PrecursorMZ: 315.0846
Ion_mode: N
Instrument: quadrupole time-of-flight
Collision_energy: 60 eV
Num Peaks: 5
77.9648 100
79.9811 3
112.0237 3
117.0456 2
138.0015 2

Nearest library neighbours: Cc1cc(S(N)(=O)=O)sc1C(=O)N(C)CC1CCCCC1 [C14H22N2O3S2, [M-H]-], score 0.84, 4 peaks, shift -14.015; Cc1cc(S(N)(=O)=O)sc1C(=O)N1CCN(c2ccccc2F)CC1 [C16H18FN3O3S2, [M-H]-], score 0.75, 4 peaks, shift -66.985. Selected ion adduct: [M-H]-. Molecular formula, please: C13H20N2O3S2. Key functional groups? amide, sulfonamide, thiophene, long alkyl chain. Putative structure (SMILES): Cc1cc(S(N)(=O)=O)sc1C(=O)N1CCCCCCC1.
